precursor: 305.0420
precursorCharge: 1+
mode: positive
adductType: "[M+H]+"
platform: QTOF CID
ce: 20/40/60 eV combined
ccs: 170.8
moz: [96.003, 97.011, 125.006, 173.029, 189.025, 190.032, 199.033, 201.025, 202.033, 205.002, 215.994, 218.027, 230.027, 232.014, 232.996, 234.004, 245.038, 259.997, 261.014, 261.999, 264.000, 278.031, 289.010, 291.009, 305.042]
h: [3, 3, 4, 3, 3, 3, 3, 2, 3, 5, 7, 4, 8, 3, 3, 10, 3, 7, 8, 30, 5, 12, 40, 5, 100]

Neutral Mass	304.0340
Fragments	289.010 C13H9N2O2S2+; 261.014 C12H9N2OS2+; 218.027 C11H8NO2S+; 202.033 C11H8NOS+
Formula	C14H12N2O2S2
Smiles	COc1cc2nc(C=Cc3cncs3)sc2cc1OC
